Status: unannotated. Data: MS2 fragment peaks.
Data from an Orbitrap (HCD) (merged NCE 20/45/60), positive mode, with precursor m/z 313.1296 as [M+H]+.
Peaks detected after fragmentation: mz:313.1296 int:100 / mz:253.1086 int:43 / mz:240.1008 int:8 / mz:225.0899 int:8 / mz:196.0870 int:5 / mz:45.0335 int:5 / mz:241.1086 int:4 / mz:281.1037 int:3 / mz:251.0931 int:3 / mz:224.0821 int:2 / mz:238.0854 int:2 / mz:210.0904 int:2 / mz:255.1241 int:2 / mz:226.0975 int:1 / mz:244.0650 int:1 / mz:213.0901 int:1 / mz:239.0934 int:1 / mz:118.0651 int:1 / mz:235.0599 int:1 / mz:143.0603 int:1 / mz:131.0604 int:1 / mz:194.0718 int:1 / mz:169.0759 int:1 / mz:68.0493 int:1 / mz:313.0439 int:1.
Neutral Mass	312.1222
Precursor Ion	C16H17N4O3+
Fragments	253.1086 C14H13N4O+, 196.0870 C12H10N3+, 45.0335 C2H5O+
Formula	C16H16N4O3
Rdbe	11
Groups	amide, methoxy, benzene ring, imidazole
Smiles	COCC(=O)Nc1ccc(-c2cn3nc(OC)ccc3n2)cc1
